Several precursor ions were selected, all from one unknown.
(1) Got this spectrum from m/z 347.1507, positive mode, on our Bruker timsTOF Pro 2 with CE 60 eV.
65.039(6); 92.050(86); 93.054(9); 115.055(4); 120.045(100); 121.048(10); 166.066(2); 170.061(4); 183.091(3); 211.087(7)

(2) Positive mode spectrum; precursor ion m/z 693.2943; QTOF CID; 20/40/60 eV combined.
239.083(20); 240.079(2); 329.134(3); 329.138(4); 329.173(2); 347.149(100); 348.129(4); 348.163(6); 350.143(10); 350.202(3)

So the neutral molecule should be 346.1434 from 347.1507 as [M+H]+, 346.1435 from 693.2943 as [2M+H]+.
1. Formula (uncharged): C20H18N4O2
2. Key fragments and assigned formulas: from the [2M+H]+ precursor, 347.149 C20H19N4O2+, 329.138 C20H17N4O+, 239.083 C14H11N2O2+
3. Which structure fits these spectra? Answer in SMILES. C(=O)(Nc1cccc(C(=O)NCc2ccccn2)c1)c1cccnc1C
